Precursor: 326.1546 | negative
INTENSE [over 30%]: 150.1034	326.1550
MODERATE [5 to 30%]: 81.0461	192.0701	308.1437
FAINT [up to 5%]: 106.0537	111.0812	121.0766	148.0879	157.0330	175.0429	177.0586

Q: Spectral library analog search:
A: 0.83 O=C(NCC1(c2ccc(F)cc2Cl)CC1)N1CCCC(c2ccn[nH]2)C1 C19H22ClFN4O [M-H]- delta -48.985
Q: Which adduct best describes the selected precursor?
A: [M-H]-
Q: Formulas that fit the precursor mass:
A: C15H25N3O3S (+0.7 ppm), C12H24ClF2N5O (-5.7 ppm), C15H22FN3O4 (+7.5 ppm), C12H27Cl2N5O (+8.0 ppm), C12H29N3O3S2 (-9.7 ppm); 34 CHNOPSFCl formulas within 10 ppm
Q: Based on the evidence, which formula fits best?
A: C15H25N3O3S
Q: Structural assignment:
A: C(C1OCCC1(C)C)S(=O)(=O)N1CCCC(c2ccn[nH]2)C1
Q: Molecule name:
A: 1-[(3,3-dimethyloxolan-2-yl)methanesulfonyl]-3-(1H-pyrazol-5-yl)piperidine
Q: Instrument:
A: Bruker timsTOF Pro 2
Q: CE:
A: stepped 20/40/60 eV
Q: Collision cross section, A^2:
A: 172.6
